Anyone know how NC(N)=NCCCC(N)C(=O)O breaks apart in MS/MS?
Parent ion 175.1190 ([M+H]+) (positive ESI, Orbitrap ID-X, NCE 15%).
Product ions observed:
# 0-5%
112.0868 [C5H10N3+]	157.1082 [C6H13N4O+]
# 5-30%
70.0650 [C4H8N+]	116.0705 [C5H10NO2+]	130.0974 [C5H12N3O+]	158.0923 [C6H12N3O2+]
# 30-100%
60.0555 [CH6N3+]	175.1189 [C6H15N4O2+]
